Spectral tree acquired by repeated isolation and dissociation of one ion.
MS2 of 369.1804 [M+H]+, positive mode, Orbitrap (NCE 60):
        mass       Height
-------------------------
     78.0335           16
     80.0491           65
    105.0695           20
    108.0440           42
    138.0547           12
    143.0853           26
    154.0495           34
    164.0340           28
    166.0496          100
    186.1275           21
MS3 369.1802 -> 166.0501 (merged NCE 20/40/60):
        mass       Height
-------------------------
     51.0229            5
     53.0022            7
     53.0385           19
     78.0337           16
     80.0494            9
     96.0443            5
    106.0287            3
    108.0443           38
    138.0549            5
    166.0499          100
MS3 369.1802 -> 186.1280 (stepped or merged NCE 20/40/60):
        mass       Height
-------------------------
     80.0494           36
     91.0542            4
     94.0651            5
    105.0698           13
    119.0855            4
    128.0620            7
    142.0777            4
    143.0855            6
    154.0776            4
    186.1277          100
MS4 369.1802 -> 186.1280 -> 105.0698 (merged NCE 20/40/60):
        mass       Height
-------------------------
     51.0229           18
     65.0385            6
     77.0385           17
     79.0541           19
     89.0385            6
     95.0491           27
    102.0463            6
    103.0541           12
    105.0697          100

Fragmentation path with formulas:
C21H25N2O4+ -(C13H17NO)-> C8H8NO3+
C21H25N2O4+ -(C8H9NO4)-> C13H16N+ -(C5H7N)-> C8H9+
Formula	C21H24N2O4
Smiles	COC(=O)c1cncc(C(=O)N2CCC(C(O)c3ccccc3C)CC2)c1
